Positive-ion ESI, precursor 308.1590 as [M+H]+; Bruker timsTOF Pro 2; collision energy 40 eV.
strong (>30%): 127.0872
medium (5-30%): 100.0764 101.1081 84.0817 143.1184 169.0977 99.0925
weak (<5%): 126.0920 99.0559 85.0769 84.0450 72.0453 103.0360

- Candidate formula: C13H20F3N3O2
- Which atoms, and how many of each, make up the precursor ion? C13H21F3N3O2+
- Which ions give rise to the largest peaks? 127.0872 C6H11N2O+, 101.1081 C5H13N2+, 100.0764 C5H10NO+
- If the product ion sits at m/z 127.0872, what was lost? C7H10F3NO
- Groups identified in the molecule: amide, urea, trifluoromethyl
- What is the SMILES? CC(=O)N1CCCN(C(=O)NCC2(C(F)(F)F)CC2)CC1
